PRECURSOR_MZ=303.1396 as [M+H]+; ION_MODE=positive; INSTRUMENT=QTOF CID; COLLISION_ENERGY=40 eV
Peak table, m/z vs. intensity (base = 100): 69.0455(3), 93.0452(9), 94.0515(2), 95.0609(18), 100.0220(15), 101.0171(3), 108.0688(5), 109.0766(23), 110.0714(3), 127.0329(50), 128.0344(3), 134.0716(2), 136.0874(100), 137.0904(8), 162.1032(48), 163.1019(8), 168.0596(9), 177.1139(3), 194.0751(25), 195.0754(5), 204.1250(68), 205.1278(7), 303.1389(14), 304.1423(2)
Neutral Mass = 302.1314
Precursor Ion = C14H19N6S+
Fragments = 162.1032 C9H12N3+; 136.0874 C7H10N3+; 127.0329 C5H7N2S+
Formula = C14H18N6S
Rdbe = 9
Groups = aniline nitrogen, piperazine, pyrimidine
Smiles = Cc1nccc(N2CCN(c3nc(C4CC4)ns3)CC2)n1
